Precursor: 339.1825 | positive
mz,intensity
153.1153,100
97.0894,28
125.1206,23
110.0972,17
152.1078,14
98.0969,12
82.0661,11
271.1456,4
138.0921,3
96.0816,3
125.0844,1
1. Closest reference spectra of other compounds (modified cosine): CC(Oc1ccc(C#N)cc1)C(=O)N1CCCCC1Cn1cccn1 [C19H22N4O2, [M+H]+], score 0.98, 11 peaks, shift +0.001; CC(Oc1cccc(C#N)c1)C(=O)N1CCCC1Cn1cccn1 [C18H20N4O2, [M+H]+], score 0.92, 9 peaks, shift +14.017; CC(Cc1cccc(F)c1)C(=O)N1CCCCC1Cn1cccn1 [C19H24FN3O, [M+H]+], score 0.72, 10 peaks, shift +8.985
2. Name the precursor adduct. [M+H]+
3. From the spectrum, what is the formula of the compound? C19H22N4O2
4. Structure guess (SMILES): CC(Oc1cccc(C#N)c1)C(=O)N1CCCCC1Cn1cccn1
5. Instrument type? Bruker timsTOF Pro 2
6. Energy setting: 40 eV
7. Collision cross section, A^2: 175.0
